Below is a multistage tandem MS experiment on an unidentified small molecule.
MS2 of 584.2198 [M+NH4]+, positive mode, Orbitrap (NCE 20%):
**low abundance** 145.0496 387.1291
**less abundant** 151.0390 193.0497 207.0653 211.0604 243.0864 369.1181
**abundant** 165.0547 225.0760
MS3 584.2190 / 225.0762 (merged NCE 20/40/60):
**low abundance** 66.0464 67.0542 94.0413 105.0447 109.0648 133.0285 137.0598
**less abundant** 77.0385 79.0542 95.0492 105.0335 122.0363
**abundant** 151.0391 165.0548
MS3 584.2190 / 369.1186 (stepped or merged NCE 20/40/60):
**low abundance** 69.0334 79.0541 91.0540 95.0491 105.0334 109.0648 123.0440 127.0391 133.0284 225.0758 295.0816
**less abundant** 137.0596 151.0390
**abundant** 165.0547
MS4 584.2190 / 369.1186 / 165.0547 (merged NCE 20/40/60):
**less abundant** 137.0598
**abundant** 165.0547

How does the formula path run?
C23H38NO16+, minus C12H25NO11 gives C11H13O5+
C23H38NO16+, minus C6H17NO7 gives C17H21O9+, minus C8H12O6 gives C9H9O3+
{"formula": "C23H34O16", "smiles": "CC=C1C(OC2OC(CO)C(O)C(O)C2O)OC=C(C(=O)OC)C1CC(=O)OC1OC(CO)C(O)C(O)C1O", "name": "Methyl glucooleoside"}
